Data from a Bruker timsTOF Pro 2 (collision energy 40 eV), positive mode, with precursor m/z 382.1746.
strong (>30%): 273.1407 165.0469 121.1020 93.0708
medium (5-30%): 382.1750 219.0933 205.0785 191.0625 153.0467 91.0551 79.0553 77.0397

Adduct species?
[M+H]+
What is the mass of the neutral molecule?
381.1664
Provide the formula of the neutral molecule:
C19H22F3N3O2
Annotated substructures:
amide; benzene ring; piperidine; aryl fluoride
Tentative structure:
CC(F)(F)C(=O)NC1C2CCCN(c3nc4c(F)cccc4o3)C2C1(C)C
State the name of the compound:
2,2-difluoro-N-[2-(4-fluoro-1,3-benzoxazol-2-yl)-8,8-dimethyl-2-azabicyclo[4.2.0]octan-7-yl]propanamide
